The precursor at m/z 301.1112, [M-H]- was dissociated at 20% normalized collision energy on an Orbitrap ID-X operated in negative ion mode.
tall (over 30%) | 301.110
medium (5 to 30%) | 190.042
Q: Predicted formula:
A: C17H19ClN2O
Q: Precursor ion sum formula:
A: C17H18ClN2O-
Q: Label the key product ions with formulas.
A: 190.042 C11H9ClN-
Q: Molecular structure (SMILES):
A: Cc1[nH]c(-c2ccc(Cl)cc2)cc1C(=O)NC1CCCC1
